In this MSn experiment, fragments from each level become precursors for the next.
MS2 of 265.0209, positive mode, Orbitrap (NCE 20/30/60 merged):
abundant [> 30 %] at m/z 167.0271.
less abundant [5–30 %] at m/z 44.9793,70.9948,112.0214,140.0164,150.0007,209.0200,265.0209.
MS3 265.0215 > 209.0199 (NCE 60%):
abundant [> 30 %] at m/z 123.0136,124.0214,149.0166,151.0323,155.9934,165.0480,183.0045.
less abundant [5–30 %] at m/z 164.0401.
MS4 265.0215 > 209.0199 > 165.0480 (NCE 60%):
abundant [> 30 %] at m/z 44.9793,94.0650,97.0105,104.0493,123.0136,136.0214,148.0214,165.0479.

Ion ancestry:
C10H9N4OS2+ -(CN2O)-> C9H9N2S2+ -(CS)-> C8H9N2S+
1. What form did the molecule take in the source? [M+H]+
2. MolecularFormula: C10H8N4OS2
3. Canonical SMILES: Cc1csc2c(=O)n(Cc3csnn3)cnc12
